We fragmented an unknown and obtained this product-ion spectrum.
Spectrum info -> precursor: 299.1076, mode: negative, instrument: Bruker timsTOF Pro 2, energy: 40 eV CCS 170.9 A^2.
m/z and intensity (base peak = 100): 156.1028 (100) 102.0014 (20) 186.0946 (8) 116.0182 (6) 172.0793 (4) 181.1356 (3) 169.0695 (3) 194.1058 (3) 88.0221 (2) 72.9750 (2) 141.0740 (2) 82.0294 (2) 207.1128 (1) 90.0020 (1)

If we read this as [M-H]-, the neutral should be 299.1076 + 1.0073 = 300.1149 Da.
44 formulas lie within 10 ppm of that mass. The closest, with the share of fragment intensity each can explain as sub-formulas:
C13H20N2O4S +1.7 ppm, 100%
C10H21FN2O5S -2.1 ppm, 98%
C8H21ClN6O2S +4.5 ppm, 98%
C11H17FN6OS -6.6 ppm, 100%
Coverage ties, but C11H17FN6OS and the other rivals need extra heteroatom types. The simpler C13H20N2O4S is right (+1.7 ppm; RDBE 5).
Annotated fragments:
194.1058 C10H14N2O2-, loss of C3H5O2S
181.1356 C10H17N2O-, loss of C3H2O3S
156.1028 C8H14NO2-, loss of C5H5NO2S
116.0182 C4H6NOS-, loss of C9H13NO3
102.0014 C3H4NOS-, loss of C10H15NO3
Likely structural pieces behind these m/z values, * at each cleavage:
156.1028 *NC1(C(=O)O)CCC(C)CC1
116.0182 *CN1CSCC1=O
102.0014 *N1CSCC1=O
The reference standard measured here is 4-methyl-1-[2-(4-oxo-1,3-thiazolidin-3-yl)acetamido]cyclohexane-1-carboxylic acid, C13H20N2O4S, CC1CCC(NC(=O)CN2CSCC2=O)(C(=O)O)CC1.
The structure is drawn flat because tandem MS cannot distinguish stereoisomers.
